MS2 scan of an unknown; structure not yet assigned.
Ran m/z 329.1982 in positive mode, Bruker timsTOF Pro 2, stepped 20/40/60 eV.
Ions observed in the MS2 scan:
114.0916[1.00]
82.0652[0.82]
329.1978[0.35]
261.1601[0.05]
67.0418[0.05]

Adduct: [M+H]+
Formula: C18H24N4O2
Smiles: COC1CC(C(=O)NCc2ccccc2Cn2cccn2)N(C)C1
